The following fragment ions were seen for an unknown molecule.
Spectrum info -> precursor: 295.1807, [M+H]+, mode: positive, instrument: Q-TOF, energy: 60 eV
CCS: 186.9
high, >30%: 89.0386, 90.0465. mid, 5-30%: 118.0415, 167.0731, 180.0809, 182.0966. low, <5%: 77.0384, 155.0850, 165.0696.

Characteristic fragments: 77.0384 = phenyl
What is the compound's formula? C19H22N2O
Rings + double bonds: 10
Functional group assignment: amide; secondary amine; benzene ring
Structure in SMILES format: O=C(Nc1ccccc1)c1ccc(CNC2CCCC2)cc1
What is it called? 4-[(cyclopentylamino)methyl]-N-phenylbenzamide
